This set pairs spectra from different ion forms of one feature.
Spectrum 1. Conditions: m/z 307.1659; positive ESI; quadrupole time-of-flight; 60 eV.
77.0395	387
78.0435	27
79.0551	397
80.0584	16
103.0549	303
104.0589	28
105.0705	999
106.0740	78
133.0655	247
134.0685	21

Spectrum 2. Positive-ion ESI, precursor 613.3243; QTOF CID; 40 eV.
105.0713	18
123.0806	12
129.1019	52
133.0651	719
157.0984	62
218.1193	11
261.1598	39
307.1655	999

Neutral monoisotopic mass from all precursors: 306.1586 from 307.1659 as [M+H]+, 306.1585 from 613.3243 as [2M+H]+.
What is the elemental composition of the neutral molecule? C16H22N2O4. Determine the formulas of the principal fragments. from the [M+H]+ precursor, 133.0655 C9H9O+; 105.0705 C8H9+; 103.0549 C8H7+; 77.0395 C6H5+. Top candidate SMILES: Cc1ccc(C(=O)N2CC(O)C(N(C)CC(=O)O)C2)cc1C.
